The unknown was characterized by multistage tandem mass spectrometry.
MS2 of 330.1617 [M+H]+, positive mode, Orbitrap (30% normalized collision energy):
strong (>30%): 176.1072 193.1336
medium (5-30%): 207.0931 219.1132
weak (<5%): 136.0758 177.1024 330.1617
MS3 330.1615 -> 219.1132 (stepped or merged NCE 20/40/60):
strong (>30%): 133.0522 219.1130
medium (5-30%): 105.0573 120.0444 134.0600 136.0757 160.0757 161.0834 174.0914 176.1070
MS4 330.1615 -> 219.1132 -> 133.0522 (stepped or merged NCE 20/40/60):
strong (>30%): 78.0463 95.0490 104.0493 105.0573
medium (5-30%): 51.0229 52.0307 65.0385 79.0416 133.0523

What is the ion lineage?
C18H21FN3O2+ -(C6H6FN)-> C12H15N2O2+ -(C4H8NO)-> C8H7NO+
Formula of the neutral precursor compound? C18H20FN3O2. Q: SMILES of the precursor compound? COc1ccccc1N1CCC(NC(=O)Nc2cccc(F)c2)C1.
